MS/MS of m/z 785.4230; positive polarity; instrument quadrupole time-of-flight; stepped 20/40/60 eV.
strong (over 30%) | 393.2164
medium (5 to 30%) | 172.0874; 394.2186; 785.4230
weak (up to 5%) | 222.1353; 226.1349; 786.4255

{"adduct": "[2M+H]+", "formula": "C20H24N8O", "fragments": "393.2164 C20H25N8O+, 172.0874 C10H10N3+", "smiles": "CC1(C)Cc2c(cnn2-c2ccncc2)CN(C(=O)c2nc3n(n2)CCCN3)C1"}
